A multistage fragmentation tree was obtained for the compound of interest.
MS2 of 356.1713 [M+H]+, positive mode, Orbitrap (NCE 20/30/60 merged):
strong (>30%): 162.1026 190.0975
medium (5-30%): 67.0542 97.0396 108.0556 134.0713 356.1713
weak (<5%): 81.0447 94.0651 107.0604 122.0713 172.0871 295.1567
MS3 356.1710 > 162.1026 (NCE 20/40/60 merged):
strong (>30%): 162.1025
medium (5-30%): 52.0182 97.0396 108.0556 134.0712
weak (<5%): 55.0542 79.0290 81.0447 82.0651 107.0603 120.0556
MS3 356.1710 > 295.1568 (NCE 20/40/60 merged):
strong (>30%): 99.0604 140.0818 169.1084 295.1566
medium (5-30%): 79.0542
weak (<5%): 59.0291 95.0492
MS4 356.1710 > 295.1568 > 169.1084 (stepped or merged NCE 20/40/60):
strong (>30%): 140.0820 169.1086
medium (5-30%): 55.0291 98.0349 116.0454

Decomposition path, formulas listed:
C18H22N5O3+ -(C9H10N2O3)-> C9H12N3+
C18H22N5O3+ -(CH3NO2)-> C17H19N4O+
{"formula": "C18H21N5O3", "smiles": "COC(=O)Nc1ccc(NC(=O)C2CCCN(c3cnccn3)C2)cc1"}
